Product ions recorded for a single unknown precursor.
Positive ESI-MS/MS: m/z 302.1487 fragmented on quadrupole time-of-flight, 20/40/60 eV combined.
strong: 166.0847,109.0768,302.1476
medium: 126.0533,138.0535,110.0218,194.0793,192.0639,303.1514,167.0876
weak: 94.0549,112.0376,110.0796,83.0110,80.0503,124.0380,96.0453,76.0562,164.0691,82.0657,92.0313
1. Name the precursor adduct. [M+H]+
2. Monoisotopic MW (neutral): 301.1402
3. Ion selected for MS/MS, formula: C14H19F3N3O+
4. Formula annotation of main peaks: 194.0793 C8H11F3NO+, 166.0847 C7H11F3N+, 138.0535 C5H7F3N+, 126.0533 C4H7F3N+, 110.0218 C3H3F3N+
5. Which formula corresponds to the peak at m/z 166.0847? C7H11F3N+
6. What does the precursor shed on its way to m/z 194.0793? C6H8N2
7. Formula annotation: C14H18F3N3O
8. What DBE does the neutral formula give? 6
9. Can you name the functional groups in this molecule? amide, tertiary amine, pyridine, piperidine, trifluoromethyl
10. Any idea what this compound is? N-methyl-N-(pyridin-3-yl)-1-(2,2,2-trifluoroethyl)piperidine-3-carboxamide
11. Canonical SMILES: CN(C(=O)C1CCCN(CC(F)(F)F)C1)c1cccnc1
